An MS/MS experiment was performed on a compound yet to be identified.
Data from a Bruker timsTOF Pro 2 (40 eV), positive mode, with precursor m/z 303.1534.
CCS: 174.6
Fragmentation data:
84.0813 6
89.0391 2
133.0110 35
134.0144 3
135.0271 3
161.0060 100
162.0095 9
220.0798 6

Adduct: [M+H]+
Formula: C17H22N2OS
Name: N-(piperidin-4-yl)-N-propyl-1-benzothiophene-5-carboxamide
Smiles: s1ccc2cc(C(=O)N(CCC)C3CCNCC3)ccc12
